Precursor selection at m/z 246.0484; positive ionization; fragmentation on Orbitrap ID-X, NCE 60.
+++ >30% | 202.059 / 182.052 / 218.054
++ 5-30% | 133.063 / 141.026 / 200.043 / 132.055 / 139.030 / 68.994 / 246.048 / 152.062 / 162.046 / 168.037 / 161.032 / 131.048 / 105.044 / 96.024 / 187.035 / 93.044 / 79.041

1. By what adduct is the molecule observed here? [M+H]+
2. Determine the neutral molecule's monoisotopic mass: 245.0412
3. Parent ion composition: C9H7F3N3O2+
4. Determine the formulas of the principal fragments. 218.054 C8H7F3N3O+, 202.059 C8H7F3N3+, 182.052 C8H6F2N3+
5. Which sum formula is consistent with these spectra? C9H6F3N3O2
6. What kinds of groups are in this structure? carboxylic acid, pyridine, imidazole, trifluoromethyl
7. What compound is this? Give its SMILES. Cn1c(C(F)(F)F)nc2cncc(C(=O)O)c21
